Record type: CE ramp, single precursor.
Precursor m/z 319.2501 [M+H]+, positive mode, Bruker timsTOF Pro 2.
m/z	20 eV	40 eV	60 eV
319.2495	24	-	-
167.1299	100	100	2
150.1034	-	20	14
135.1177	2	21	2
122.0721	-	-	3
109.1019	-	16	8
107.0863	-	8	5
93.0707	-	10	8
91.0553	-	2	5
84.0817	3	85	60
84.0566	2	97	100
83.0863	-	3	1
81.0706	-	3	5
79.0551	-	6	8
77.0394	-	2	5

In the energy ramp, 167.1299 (C8H15N4+) starts as the base peak and 84.0566 (C3H6N3+) ends as it.
Question: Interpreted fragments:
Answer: 167.1299 C8H15N4+, 150.1034 C8H12N3+, 135.1177 C10H15+, 109.1019 C8H13+, 84.0817 C5H10N+, 84.0566 C3H6N3+
Question: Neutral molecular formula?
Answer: C18H30N4O
Question: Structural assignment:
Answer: Cc1nc(C2CCCCN2C(=O)CC(C)C2CCCCC2)n[nH]1
